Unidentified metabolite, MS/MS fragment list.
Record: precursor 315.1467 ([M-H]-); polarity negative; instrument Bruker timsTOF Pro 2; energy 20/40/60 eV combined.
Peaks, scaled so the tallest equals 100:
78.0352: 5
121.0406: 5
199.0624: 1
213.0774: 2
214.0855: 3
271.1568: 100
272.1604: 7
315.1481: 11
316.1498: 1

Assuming [M-H]-, subtracting the adduct gives 315.1467 + 1.0073 = 316.1540 Da for the neutral.
The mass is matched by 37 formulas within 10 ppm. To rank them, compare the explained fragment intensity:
C16H20N4O3 +1.4 ppm, 93%
C13H21FN4O4 -2.2 ppm, 91%
C9H17FN10O2 +6.3 ppm, 91%
C10H21N8O2P +4.6 ppm, 90%
The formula C16H20N4O3 best accounts for the observed fragments, at +1.4 ppm and RDBE 9.
Explaining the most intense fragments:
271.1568 C15H19N4O-, loss of carbon dioxide (CO2)
121.0406 C6H5N2O-, loss of C10H14N2O2
78.0352 C5H4N-, loss of C11H15N3O3
For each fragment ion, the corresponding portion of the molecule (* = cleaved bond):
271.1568 *c1cccc(C(=O)NC(c2cnn(C)c2)C(C)(C)C)n1
121.0406 *NC(=O)c1cccc(*)n1
78.0352 *c1cccc(*)n1
Answer: C16H20N4O3, C(=O)(O)c1cccc(C(=O)NC(c2cnn(C)c2)C(C)(C)C)n1
